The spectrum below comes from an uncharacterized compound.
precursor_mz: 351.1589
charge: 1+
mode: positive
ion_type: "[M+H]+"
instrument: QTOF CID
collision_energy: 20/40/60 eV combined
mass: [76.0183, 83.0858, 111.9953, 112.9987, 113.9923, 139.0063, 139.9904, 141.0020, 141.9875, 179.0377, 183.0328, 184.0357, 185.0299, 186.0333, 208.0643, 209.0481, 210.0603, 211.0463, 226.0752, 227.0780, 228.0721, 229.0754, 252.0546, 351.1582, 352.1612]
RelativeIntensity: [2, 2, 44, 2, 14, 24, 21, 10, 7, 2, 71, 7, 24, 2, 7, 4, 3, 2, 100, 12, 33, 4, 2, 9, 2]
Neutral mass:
350.1510
Which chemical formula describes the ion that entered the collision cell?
C17H24ClN4O2+
Fragment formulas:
226.0752 C10H13ClN3O+, 183.0328 C8H8ClN2O+, 139.9904 C6H3ClNO+, 139.0063 C6H4ClN2+, 111.9953 C5H3ClN+
How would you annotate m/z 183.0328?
C8H8ClN2O+
Which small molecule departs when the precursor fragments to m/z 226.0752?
C7H11NO
Q: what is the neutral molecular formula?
C17H23ClN4O2
Compute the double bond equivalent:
8
Functional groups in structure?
amide, urea, pyridine, piperazine, aryl chloride
Annotation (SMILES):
O=C(NC1CCCCC1)N1CCN(C(=O)c2cc(Cl)ccn2)CC1
What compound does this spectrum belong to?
4-(4-chloropyridine-2-carbonyl)-N-cyclohexylpiperazine-1-carboxamide
